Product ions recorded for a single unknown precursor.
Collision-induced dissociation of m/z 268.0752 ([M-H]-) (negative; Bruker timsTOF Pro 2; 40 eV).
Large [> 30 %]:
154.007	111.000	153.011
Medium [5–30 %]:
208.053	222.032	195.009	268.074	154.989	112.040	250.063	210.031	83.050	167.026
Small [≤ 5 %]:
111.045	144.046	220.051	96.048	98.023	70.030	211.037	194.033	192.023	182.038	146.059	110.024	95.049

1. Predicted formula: C13H16ClNO3
2. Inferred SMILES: O=C(NC1(CCO)CCOC1)c1ccc(Cl)cc1
